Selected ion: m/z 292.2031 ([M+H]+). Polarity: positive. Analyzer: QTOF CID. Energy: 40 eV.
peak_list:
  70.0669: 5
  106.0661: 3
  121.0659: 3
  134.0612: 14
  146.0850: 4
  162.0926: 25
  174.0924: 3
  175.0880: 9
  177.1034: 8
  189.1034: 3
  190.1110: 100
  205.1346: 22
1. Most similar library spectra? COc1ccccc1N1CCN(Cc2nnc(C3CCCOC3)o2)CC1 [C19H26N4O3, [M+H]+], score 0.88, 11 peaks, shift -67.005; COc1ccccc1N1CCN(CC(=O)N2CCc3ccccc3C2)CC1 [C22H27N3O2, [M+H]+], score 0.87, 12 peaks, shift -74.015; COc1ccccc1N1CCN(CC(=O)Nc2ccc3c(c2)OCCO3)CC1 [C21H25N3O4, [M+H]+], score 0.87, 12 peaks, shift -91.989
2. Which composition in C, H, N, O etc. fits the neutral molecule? C16H25N3O2
3. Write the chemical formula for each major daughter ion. 205.1346 C12H17N2O+, 190.1110 C11H14N2O+, 177.1034 C10H13N2O+, 175.0880 C10H11N2O+, 162.0926 C10H12NO+, 146.0850 C9H10N2+, 134.0612 C8H8NO+, 70.0669 C4H8N+
4. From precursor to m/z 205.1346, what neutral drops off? C4H9NO
5. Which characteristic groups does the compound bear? amide, methoxy, tertiary amine, aniline nitrogen, benzene ring, piperazine
6. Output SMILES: CCNC(=O)CCN1CCN(c2ccccc2OC)CC1
7. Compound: N-ethyl-3-[4-(2-methoxyphenyl)piperazin-1-yl]propanamide
